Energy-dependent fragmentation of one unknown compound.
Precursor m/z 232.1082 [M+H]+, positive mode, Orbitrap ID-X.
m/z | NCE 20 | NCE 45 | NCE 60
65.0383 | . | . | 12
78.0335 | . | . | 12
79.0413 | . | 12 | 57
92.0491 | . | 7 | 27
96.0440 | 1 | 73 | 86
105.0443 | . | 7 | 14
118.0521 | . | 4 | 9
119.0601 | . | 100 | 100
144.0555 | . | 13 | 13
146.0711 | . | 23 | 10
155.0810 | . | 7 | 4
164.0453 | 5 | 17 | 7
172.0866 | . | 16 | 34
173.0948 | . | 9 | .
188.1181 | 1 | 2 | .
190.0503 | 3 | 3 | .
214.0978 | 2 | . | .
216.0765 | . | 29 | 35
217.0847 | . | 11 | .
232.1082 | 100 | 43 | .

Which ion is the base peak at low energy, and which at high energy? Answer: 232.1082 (C12H14N3O2+) and 119.0601 (C7H7N2+), respectively.
Can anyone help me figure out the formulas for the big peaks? 217.0847 C11H11N3O2+; 216.0765 C11H10N3O2+; 172.0866 C10H10N3+; 146.0711 C8H8N3+; 144.0555 C8H6N3+; 119.0601 C7H7N2+; 105.0443 C6H5N2+; 92.0491 C6H6N+. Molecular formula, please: C12H13N3O2. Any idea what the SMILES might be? CC(C)c1cc(C(=O)O)nn1-c1ccncc1.
